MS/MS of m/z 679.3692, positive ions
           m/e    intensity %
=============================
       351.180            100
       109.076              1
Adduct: [2M+Na]+
Formula: C18H24N4O2
Fragments: 351.180 C18H24N4NaO2+
Smiles: COc1ccc(C#N)cc1CN1CCC2C(C1)NC(=O)N2C(C)C
Instrument: Bruker timsTOF Pro 2
Collision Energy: 60 eV
Ccs: 262.7
